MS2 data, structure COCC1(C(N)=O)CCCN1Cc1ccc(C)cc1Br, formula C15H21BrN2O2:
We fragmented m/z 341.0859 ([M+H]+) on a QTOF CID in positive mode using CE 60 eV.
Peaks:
182.9809 [100] = C8H8Br+ / 104.0623 [64] = C8H8+ / 103.0547 [28] = C8H7+ / 78.0470 [26] = C6H6+ / 77.0390 [6] = C6H5+
